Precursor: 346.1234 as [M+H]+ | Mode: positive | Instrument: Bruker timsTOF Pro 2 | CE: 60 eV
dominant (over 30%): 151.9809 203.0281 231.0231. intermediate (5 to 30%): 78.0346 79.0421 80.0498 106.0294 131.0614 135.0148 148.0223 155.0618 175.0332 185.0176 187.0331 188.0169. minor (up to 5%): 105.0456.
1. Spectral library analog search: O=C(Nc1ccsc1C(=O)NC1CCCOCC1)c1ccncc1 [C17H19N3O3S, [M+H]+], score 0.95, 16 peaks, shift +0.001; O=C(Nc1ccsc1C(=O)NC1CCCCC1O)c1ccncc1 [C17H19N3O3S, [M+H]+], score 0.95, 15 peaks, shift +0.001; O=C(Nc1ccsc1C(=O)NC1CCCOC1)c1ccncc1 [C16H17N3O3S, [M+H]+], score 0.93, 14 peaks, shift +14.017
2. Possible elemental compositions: C15H24NO4PS (-0.7 ppm), C17H19N3O3S (+4.1 ppm), C12H24ClNO8 (-8.5 ppm); 70 CHNOPSFCl formulas within 10 ppm
3. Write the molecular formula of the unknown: C17H19N3O3S
4. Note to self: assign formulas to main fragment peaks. 231.0231 C11H7N2O2S+, 203.0281 C10H7N2OS+, 151.9809 C6H2NO2S+
5. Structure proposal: CC1CN(C(=O)c2sccc2NC(=O)c2ccncc2)CC(C)O1
